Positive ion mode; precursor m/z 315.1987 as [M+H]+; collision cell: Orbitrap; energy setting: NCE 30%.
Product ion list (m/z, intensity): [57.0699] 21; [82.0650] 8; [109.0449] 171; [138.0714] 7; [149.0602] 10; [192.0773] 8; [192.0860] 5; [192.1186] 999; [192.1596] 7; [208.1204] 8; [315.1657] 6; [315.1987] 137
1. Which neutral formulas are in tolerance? C17H30O3S (-0.5 ppm), C18H23FN4 (+2.4 ppm), C8H21F3N10 (+3.7 ppm); 10 CHNOPSFCl formulas within 5 ppm
2. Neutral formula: C18H23FN4
3. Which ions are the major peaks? 192.1186 C12H15FN+; 109.0449 C7H6F+
4. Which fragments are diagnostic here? 109.0449 = fluorobenzyl; 57.0699 = butyl cation
5. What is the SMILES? Cc1cnc(N(C)C2CCCN(Cc3ccccc3F)C2)nc1
